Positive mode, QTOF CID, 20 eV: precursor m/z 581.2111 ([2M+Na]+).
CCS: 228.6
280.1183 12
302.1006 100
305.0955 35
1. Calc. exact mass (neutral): 279.1107
2. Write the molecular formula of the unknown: C14H17NO5
3. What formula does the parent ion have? C28H34N2NaO10+
